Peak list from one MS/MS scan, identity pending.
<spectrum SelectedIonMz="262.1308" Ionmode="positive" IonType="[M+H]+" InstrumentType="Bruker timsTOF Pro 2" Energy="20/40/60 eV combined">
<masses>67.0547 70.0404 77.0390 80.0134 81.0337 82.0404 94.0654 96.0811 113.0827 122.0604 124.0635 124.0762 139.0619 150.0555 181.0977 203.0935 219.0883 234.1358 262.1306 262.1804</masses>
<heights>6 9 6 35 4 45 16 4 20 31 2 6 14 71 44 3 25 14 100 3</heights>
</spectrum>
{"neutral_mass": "261.1226", "precursor_ion": "C12H16N5O2+", "fragments": "181.0977 C9H13N2O2+, 150.0555 C8H8NO2+, 82.0404 C3H4N3+", "formula": "C12H15N5O2", "rdbe": "8", "groups": "amide", "smiles": "CN(Cc1nnc[nH]1)C(=O)c1onc2c1CCCC2"}
